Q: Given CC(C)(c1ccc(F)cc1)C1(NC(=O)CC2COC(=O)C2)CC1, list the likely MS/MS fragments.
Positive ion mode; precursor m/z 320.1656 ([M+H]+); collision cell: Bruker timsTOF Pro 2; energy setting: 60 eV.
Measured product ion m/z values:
# abundant, > 30 %
109.0455 [C7H6F+],115.0551,133.0457,135.0612 [C9H8F+]
# less abundant, 5–30 %
83.0296,101.0393,103.0547 [C8H7+],121.0453 [C8H6F+],123.0615 [C8H8F+],146.0540 [C10H7F+],147.0613 [C10H8F+],150.0721,164.0878 [C10H11FN+],165.0958 [C10H12FN+]
# low abundance, ≤ 5 %
127.0553,149.0776 [C10H10F+]
